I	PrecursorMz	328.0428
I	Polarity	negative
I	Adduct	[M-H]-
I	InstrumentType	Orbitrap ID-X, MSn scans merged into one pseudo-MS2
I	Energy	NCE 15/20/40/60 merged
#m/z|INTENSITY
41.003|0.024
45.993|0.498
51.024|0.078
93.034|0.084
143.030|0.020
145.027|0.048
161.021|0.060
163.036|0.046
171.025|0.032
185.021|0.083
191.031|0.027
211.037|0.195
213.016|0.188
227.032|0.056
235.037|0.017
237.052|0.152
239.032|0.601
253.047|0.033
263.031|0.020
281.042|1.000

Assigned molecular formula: C14H10F3NO5. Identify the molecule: Nitisinone. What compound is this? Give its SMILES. O=C1CCCC(=O)C1C(=O)c1ccc(C(F)(F)F)cc1[N+](=O)[O-].
